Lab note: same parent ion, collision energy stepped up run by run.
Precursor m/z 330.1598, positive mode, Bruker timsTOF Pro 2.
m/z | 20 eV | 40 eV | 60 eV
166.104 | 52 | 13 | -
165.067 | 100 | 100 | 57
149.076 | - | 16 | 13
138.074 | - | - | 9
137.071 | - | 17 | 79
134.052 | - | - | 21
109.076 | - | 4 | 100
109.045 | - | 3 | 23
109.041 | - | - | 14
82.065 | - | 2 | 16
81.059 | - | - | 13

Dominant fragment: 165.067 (C8H9N2O2+) at low energy, 109.076 (C6H9N2+) at high energy.
How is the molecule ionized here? [M+H]+. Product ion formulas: 166.104 C10H13FN+; 165.067 C8H9N2O2+; 149.076 C10H10F+; 137.071 C7H9N2O+; 134.052 C9H7F+; 109.076 C6H9N2+; 109.045 C7H6F+; 82.065 C5H8N+. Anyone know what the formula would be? C18H20FN3O2. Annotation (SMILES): Cc1ccn(C)c(=O)c1NC(=O)N1CCc2cccc(F)c2C1C. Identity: N-(1,4-dimethyl-2-oxo-1,2-dihydropyridin-3-yl)-8-fluoro-1-methyl-1,2,3,4-tetrahydroisoquinoline-2-carboxamide.
